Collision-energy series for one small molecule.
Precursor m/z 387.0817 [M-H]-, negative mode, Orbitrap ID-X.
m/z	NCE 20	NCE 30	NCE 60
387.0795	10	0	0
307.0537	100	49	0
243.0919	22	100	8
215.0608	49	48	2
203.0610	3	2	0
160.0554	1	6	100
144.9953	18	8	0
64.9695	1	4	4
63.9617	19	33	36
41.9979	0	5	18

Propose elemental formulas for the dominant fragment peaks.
307.0537 C17H11N2O2S-, 41.9979 CNO-
Elemental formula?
C19H17FN2O4S
Structure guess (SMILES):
O=C(c1cc(-c2ccc(F)cc2)c[nH]1)N1CC(S(=O)(=O)Cc2ccco2)C1
